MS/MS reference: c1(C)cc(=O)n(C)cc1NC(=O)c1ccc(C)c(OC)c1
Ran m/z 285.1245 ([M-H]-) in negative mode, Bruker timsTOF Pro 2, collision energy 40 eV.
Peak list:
s (over 30%): 106.042 [C7H6O-]. m (5 to 30%): 148.028 [C7H4N2O2-], 149.035 [C7H5N2O2-], 163.052 [C8H7N2O2-], 252.091 [C15H12N2O2-], 269.094 [C15H13N2O3-], 270.102 [C15H14N2O3-]. w (up to 5%): 212.071, 213.078, 241.098 [C14H13N2O2-], 254.070 [C14H10N2O3-].
Ion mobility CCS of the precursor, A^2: 174.8
